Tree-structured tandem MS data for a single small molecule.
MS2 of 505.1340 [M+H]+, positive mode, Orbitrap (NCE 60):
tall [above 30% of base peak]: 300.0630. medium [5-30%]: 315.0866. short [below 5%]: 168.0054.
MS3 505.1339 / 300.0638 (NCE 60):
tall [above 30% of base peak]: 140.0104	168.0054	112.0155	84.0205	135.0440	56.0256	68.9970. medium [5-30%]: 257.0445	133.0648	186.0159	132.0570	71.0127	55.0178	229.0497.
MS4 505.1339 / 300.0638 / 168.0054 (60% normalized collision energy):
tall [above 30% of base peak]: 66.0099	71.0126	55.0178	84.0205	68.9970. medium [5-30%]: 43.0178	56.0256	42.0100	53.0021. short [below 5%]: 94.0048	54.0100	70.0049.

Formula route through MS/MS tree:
C24H25O12+, minus C8H13O6 gives C16H12O6+
Best-fit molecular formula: C24H24O12
Natural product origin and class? Shikimates and Phenylpropanoids > Flavonoids
Title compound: Comanthosid A
Putative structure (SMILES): COC(=O)C1OC(Oc2cc3oc(-c4ccc(OC)cc4)cc(=O)c3c(O)c2OC)C(O)C(O)C1O
Known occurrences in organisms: Comanthosphace japonica
